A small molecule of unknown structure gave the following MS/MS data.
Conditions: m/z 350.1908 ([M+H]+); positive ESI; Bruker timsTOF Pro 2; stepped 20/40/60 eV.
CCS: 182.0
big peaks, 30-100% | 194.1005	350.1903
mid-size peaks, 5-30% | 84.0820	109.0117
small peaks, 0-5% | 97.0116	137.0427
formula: C18H27N3O2S
smiles: N1(C(C)C(=O)N2CCN(C(C)=O)CC2)CCC(c2ccsc2)CC1
